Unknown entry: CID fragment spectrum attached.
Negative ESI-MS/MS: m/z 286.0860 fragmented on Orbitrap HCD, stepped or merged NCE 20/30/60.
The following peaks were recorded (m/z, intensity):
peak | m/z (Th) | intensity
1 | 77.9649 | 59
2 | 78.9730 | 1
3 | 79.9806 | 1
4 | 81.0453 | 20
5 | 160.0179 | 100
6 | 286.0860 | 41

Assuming [M-H]-, subtracting the adduct gives 286.0860 + 1.0073 = 287.0933 Da for the neutral.
The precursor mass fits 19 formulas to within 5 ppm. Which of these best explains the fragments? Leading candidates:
C9H19FNO6P -0.4 ppm, 55%
C10H19ClFNO5 -1.1 ppm, 55%
C8H15F2N3O6 +1.3 ppm, 66%
C11H17N3O4S -2.4 ppm, 100%
For C11H17N3O4S, m/z 77.9649 corresponds to NO2S-; C8H15F2N3O6 offers no such fragment.
Assigned: C11H17N3O4S; ppm error -2.4; rings + double bonds 5.
Going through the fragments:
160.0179 C4H6N3O2S-, loss of C7H10O2
81.0453 C4H5N2-, loss of C7H11NO4S
77.9649 NO2S-, loss of C11H16N2O2
Spectrum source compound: C1CCCC1(CNS(=O)(=O)c1cnn(C)c1)C(=O)O, C11H17N3O4S.
